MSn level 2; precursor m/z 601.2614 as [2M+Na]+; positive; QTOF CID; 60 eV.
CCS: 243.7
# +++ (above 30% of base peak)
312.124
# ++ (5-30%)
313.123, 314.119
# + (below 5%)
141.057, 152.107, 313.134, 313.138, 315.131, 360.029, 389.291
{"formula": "C13H23NO4S", "smiles": "Cc1cc(S(=O)(=O)NC(CCO)C(C)(C)C)c(C)o1"}
